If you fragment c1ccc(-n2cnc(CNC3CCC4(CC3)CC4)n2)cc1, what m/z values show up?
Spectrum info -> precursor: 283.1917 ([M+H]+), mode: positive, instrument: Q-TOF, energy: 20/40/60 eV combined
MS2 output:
strong (>30%): 283.1923 [C17H23N4+] 175.0986 [C9H11N4+] 158.0720 [C9H8N3+] 103.0544 109.1016 [C8H13+] 67.0543 [C5H7+]
medium (5-30%): 77.0386 [C6H5+] 81.0698 [C6H9+] 131.0607 79.0543 [C6H7+] 65.0389 [C5H5+]
weak (<5%): 146.0716 [C8H8N3+] 107.0857 [C8H11+] 91.0543 [C7H7+]
CCS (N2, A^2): 176.2
